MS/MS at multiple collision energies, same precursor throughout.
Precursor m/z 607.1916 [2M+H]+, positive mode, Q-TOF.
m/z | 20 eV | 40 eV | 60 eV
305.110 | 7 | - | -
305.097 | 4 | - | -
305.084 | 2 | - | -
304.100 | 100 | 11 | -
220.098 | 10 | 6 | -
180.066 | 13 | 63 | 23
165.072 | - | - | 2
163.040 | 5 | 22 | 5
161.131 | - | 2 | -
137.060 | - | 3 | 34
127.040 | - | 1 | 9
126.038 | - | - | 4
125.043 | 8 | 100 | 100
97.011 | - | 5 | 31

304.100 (C16H18NO3S+) rules the low-energy spectrum, and 125.043 (C7H9S+) rules the high-energy one.
FORMULA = C16H17NO3S
SMILES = O=C(NC(CC)c1cccs1)c1ccc2c(c1)OCCO2
